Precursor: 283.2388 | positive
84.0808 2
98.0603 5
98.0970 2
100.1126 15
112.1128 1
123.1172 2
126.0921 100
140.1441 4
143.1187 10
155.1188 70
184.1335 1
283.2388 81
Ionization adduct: [M+H]+. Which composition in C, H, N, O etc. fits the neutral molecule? C16H30N2O2. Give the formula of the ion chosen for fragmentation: C16H31N2O2+. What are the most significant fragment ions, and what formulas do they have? 155.1188 C8H15N2O+; 126.0921 C7H12NO+; 100.1126 C6H14N+. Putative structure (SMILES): C=C(C)CN(CC)C(=O)NCC1CCOC1C(C)(C)C. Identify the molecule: 1-{[(2S,3R)-2-tert-butyloxolan-3-yl]methyl}-3-ethyl-3-(2-methylprop-2-en-1-yl)urea. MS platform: Bruker timsTOF Pro 2. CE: 20 eV. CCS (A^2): 168.6.
